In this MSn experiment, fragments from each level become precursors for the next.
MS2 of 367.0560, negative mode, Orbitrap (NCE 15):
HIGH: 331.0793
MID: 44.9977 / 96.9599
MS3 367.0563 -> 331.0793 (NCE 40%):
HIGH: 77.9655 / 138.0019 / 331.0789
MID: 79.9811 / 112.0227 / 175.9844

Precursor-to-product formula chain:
C13H20ClN2O4S2- -(ClH)-> C13H19N2O4S2-
What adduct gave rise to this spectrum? [M+Cl]-
What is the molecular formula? C13H20N2O4S2
What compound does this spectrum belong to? N,3-dimethyl-N-[(oxan-3-yl)methyl]-5-sulfamoylthiophene-2-carboxamide
Resolved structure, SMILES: Cc1cc(S(N)(=O)=O)sc1C(=O)N(C)CC1CCCOC1
